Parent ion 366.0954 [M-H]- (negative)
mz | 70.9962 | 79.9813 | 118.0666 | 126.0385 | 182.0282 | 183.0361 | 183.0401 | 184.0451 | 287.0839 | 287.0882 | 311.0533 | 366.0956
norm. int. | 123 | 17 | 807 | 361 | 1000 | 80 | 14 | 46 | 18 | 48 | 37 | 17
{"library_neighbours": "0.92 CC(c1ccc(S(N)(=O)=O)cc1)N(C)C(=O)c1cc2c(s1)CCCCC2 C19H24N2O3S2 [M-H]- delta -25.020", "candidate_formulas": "C16H21N3O3S2 (+0.7 ppm), C13H20ClF2N5OS (-5.0 ppm), C14H20F3N3OS2 (+7.3 ppm); 114 CHNOPSFCl formulas within 10 ppm", "formula": "C16H21N3O3S2", "fragments": "184.0451 C8H10NO2S-; 183.0361 C8H9NO2S-; 182.0282 C8H8NO2S-; 126.0385 C6H8NS-", "smiles": "CCc1nc(C)c(C(=O)N(C)C(C)c2ccc(S(N)(=O)=O)cc2)s1", "instrument": "Bruker timsTOF Pro 2", "collision_energy": "40 eV", "ccs": "198.2"}
